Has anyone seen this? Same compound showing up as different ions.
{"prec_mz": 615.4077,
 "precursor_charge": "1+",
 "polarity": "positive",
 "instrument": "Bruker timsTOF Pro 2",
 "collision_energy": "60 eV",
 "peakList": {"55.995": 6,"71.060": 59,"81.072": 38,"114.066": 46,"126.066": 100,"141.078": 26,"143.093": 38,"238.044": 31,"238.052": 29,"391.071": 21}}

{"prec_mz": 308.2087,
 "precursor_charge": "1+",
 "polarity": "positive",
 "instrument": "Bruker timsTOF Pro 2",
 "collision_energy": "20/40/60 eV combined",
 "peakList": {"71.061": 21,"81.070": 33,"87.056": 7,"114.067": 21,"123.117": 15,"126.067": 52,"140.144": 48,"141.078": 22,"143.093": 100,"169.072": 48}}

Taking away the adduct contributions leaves 307.2002 from 615.4077 as [2M+H]+; 307.2014 from 308.2087 as [M+H]+.
1. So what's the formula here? C15H25N5O2
2. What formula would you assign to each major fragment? from the [M+H]+ precursor, 169.072 C6H9N4O2+, 143.093 C5H11N4O+, 140.144 C9H18N+, 126.067 C5H8N3O+, 81.070 C6H9+
3. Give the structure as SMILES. CN(C)c1noc(CNC(=O)NC2CC2C2CCCCC2)n1
